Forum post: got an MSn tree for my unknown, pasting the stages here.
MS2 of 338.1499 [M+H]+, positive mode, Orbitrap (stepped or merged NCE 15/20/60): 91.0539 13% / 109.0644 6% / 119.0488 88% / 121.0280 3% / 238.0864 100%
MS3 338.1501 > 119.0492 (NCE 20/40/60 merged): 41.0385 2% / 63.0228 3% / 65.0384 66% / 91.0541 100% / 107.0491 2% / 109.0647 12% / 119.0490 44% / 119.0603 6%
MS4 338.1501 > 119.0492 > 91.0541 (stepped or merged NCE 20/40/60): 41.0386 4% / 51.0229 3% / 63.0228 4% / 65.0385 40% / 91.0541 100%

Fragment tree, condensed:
C19H20N3O3+ -(C11H13N3O2)-> C8H7O+ -(CO)-> C7H7+
formula: C19H19N3O3
smiles: Cc1ccccc1C(=O)Nc1ccc(C(=O)NNC(=O)C2CC2)cc1
